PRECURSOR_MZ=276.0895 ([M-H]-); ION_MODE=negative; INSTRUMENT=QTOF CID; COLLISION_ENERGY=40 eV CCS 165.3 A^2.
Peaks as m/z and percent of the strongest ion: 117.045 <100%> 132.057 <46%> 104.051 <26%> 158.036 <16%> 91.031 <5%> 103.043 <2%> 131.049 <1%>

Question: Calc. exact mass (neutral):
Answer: 277.0964
Question: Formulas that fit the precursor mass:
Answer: C15H11N5O (+1.5 ppm), C10H11F4N5 (+6.2 ppm), C9H13F2N5O3 (-6.7 ppm); 23 CHNOPSFCl formulas within 10 ppm
Question: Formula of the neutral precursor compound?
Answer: C15H11N5O
Question: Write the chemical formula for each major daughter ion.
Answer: 158.036 C8H4N3O-, 132.057 C7H6N3-, 117.045 C7H5N2-
Question: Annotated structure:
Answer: O=C(Nc1ccc2c[nH]nc2c1)c1cnn2ccccc12
